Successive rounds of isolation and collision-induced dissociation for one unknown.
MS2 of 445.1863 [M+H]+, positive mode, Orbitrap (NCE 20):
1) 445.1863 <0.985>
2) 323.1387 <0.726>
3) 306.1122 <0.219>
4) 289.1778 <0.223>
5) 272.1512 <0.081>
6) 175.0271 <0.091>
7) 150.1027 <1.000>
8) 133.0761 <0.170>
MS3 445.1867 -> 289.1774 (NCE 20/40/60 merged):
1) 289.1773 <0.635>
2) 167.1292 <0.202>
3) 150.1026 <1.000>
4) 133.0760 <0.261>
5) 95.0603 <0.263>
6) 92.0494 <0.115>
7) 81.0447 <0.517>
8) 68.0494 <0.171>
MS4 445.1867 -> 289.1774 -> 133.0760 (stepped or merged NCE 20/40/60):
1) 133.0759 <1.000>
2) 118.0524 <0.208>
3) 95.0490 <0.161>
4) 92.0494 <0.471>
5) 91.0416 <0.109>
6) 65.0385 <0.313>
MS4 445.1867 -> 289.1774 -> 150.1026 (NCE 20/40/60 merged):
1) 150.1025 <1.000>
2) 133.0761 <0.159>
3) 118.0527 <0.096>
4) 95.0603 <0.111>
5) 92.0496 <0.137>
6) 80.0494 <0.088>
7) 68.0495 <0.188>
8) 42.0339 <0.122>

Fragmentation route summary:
C20H26ClN8O2+ -(C6H5ClN2O)-> C14H21N6O+ -(C6H12N4O)-> C8H9N2+
C20H26ClN8O2+ -(C6H5ClN2O)-> C14H21N6O+ -(C6H9N3O)-> C8H12N3+
1. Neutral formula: C20H25ClN8O2
2. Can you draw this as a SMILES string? O=C(c1[nH]nc(CC)c1Cl)N1CC(NC(=O)CCc2cn[nH]c2)C(c2cnn(C)c2)C1
